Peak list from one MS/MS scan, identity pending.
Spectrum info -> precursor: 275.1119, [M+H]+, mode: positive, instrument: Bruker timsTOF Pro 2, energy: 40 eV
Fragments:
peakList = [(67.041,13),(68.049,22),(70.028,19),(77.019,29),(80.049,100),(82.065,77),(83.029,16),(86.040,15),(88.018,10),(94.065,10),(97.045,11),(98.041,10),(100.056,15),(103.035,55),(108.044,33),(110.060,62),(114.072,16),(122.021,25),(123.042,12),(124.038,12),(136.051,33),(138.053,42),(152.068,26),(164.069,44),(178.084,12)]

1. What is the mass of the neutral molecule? 274.1041
2. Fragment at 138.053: C5H7F3N+
3. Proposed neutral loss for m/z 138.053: C6H7N3O
4. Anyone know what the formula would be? C11H13F3N4O
5. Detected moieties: amide; pyrrolidine; trifluoromethyl
6. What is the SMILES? C=CCn1cc(C(=O)N2CCCC2C(F)(F)F)nn1
